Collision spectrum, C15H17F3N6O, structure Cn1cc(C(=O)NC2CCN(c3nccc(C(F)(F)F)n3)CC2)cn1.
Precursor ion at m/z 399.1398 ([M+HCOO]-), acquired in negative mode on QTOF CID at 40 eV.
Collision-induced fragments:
strong (>30%): 81.0458 [C4H5N2-] 353.1352 [C15H16F3N6O-]
medium (5-30%): 162.0279 [C5H3F3N3-] 178.0954 191.0860 215.0572 226.0592 [C10H7F3N3-] 228.0755 [C10H9F3N3-] 271.0822 [C11H10F3N4O-] 354.1345
weak (<5%): 92.0271 120.0068 150.0618 178.0996 191.0928 [C9H11N4O-] 283.1274
CCS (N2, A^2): 195.3
